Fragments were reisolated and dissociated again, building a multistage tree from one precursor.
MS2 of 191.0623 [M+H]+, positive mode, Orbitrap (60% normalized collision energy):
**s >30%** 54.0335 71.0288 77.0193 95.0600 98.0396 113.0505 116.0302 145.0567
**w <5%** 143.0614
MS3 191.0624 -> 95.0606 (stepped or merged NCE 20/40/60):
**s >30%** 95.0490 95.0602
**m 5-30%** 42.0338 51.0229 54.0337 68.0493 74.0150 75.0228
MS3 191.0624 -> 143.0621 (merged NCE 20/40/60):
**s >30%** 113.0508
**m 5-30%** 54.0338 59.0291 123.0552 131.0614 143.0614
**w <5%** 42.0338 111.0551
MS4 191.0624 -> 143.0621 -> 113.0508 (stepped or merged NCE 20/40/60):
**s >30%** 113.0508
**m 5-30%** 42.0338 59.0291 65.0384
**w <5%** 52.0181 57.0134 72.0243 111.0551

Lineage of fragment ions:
C7H9F2N2O2+ -(C2H2F2O2)-> C5H7N2+
formula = C7H8F2N2O2
smiles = Cc1cc(C(F)F)n(CC(=O)O)n1
